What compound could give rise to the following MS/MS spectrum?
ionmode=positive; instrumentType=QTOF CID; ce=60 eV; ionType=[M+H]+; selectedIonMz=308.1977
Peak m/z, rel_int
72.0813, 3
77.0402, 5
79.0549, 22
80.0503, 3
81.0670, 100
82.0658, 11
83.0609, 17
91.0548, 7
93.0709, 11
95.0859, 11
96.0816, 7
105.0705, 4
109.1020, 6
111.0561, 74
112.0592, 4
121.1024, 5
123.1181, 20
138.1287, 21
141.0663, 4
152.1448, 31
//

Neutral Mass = 307.1896
Precursor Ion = C16H26N3O3+
Formula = C16H25N3O3
Rdbe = 6
Groups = amide; pyrrolidine
Smiles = CCc1noc(COCC(=O)N2CC(C)(C)C3CCCC32)n1
